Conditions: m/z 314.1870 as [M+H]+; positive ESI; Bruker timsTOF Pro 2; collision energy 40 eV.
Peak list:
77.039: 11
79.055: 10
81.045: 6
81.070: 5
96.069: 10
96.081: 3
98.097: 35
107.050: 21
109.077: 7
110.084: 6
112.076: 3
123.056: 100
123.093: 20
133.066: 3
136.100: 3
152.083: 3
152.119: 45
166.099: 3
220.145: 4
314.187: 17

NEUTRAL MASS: 313.1790
PRECURSOR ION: C18H24N3O2+
FRAGMENTS: 152.119 C8H14N3+, 123.056 C6H7N2O+, 107.050 C7H7O+, 98.097 C6H12N+, 77.039 C6H5+
DIAGNOSTIC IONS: 77.039 = phenyl
FORMULA: C18H23N3O2
RDBE: 9
GROUPS: amide; benzene ring; piperidine; pyrazole
SMILES: Cc1cc(C(=O)N2CCC(COc3ccccc3)CC2)n(C)n1
